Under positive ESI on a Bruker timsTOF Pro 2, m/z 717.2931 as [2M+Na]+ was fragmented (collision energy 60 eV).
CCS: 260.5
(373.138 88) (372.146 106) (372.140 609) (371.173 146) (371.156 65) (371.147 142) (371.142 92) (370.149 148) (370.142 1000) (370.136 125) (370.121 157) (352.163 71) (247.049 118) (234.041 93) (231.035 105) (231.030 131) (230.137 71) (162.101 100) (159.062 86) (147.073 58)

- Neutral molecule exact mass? 347.1513
- Proposed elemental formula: C17H22ClN5O
- Which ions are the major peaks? 162.101 C7H13N3Na+
- Deduced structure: CCCn1c(C)nnc1CN1CCNC(=O)C1c1ccccc1Cl
